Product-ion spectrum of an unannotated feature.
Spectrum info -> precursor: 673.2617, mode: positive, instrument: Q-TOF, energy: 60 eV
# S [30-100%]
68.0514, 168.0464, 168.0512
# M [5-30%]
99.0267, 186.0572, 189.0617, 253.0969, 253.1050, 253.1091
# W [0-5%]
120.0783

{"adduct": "[2M+H]+", "formula": "C15H20N4O3S", "smiles": "Cc1noc(C2CC(O)CN2C(=O)c2csc(CC(C)C)n2)n1"}
